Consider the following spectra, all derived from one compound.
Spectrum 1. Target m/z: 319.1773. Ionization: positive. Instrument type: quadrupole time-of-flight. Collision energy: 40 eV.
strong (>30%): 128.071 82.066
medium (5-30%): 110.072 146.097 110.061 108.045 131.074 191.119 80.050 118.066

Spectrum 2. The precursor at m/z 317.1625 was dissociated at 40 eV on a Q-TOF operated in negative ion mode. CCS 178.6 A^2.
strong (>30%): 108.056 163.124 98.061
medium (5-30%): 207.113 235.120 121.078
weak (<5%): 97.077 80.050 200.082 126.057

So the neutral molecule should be 318.1700 from 319.1773 as [M+H]+; 318.1698 from 317.1625 as [M-H]-.
FORMULA: C16H22N4O3
FRAGMENTS: from the [M+H]+ precursor, 146.097 C10H12N+; 128.071 C6H10NO2+; 110.072 C5H8N3+; 110.061 C6H8NO+; 82.066 C5H8N+
SMILES: C1C(C(=O)O)CC(n2cc(C3CC3)nn2)C1NC(=O)CC1CC1
